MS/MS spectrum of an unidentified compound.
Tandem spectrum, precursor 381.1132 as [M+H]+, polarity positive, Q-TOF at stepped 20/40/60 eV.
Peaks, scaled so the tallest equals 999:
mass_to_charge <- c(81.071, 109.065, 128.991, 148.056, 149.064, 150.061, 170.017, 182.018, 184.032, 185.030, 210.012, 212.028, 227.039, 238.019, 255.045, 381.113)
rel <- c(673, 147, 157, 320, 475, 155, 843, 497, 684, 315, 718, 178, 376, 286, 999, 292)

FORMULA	C17H18ClFN4O3
SMILES	O=C(NC1CCC(C(=O)O)CC1)c1nnn(-c2ccc(F)c(Cl)c2)c1C
